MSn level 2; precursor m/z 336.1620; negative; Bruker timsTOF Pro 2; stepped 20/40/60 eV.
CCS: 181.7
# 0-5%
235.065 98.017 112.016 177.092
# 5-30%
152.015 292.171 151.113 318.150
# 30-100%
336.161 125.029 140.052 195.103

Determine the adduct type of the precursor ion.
[M-H]-
What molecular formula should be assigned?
C18H24FNO4
Formula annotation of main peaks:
318.150 C18H21FNO3-; 292.171 C17H23FNO2-; 235.065 C12H10FNO3-; 195.103 C11H15O3-; 152.015 C7H3FNO2-; 151.113 C10H15O-; 140.052 C7H7FNO-; 125.029 C6H4FNO-
SMILES:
COc1cc(F)cc(NC(=O)C(C)(CC(=O)O)C2CCCCC2)c1
